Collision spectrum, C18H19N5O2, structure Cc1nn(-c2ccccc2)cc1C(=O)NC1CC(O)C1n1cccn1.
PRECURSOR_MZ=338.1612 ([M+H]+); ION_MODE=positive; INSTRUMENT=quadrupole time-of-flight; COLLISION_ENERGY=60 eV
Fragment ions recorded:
{(77.039 0.14) (89.039 0.18) (103.054 0.03) (104.050 0.10) (116.050 0.45) (127.055 0.07) (128.063 0.16) (130.066 0.12) (131.063 0.03) (133.076 0.07) (142.053 0.13) (144.045 0.12) (145.050 0.07) (156.069 0.06) (157.077 0.07) (185.072 1.00)}
Ion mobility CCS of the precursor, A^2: 184.5
